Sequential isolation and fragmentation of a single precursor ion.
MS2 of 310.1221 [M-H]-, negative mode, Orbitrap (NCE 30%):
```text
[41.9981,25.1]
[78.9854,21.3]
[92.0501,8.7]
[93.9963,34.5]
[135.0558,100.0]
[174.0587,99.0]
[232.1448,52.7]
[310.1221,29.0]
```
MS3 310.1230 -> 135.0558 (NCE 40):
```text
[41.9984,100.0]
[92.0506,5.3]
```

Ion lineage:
C14H20N3O3S- -(C7H13NO2S)-> C7H7N2O-
Formula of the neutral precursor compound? C14H21N3O3S
Putative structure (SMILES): C(=O)(NCC1CCN(S(C)(=O)=O)CC1)c1cccnc1C
